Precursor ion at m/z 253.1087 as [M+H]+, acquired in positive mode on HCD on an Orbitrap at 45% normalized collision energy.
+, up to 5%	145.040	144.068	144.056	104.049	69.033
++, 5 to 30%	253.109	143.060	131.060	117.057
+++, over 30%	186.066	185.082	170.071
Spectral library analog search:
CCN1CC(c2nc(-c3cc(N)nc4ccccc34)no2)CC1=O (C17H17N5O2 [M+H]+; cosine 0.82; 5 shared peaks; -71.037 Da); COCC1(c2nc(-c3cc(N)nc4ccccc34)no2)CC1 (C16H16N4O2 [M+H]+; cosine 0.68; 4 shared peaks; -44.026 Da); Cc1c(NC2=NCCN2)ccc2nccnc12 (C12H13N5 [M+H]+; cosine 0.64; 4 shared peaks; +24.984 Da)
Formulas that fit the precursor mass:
C6H14ClFN8 (+0.1 ppm), C14H12N4O (+1.2 ppm), C11H21FOS2 (-1.4 ppm), C10H17FO6 (+2.0 ppm), C14H20S2 (+3.1 ppm); 6 CHNOPSFCl formulas within 5 ppm
What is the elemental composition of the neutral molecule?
C14H12N4O
Proposed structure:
c1cc(-c2noc(C3CC3)n2)cc(-n2ccnc2)c1
